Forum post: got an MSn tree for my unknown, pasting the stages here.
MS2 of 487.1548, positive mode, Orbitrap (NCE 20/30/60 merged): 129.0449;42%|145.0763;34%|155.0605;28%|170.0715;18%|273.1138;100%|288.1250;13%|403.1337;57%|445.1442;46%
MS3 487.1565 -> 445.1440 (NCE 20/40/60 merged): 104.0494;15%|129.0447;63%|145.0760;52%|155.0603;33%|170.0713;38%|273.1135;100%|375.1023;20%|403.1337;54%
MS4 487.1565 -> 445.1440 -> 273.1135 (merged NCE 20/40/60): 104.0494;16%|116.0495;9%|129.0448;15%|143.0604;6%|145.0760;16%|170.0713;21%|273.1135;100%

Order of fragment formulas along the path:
C25H23N6O3S+ -(C2H2O)-> C23H21N6O2S+
What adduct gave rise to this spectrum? [M+H]+
Best-fit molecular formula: C25H22N6O3S
Tentative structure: CCSc1nnc2c(n1)OC(c1cn(C(C)=O)nc1-c1ccccc1)N(C(C)=O)c1ccccc1-2
